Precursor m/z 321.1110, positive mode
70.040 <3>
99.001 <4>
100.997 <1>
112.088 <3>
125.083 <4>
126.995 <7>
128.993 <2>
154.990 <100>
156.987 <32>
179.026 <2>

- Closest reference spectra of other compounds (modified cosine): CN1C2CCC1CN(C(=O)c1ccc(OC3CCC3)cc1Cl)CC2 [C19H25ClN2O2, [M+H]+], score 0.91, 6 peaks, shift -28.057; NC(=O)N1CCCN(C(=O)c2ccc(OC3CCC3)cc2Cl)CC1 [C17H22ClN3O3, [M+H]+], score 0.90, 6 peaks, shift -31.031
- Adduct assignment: [M+H]+
- Candidate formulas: C15H17ClN4O2 (-0.9 ppm), C13H13FN6O3 (+1.3 ppm), C12H20N2O6S (-1.5 ppm), C18H18F2OS (-2.9 ppm), C15H16N2O6 (+9.0 ppm); 67 CHNOPSFCl formulas within 10 ppm
- Identify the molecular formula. C15H17ClN4O2
- Assign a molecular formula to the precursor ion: C15H18ClN4O2+
- Structure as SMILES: CC(C)Oc1ccc(Cl)cc1C(=O)N1CC(n2ccnn2)C1
- Instrument: Bruker timsTOF Pro 2
- CE: 40 eV
- CCS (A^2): 172.3
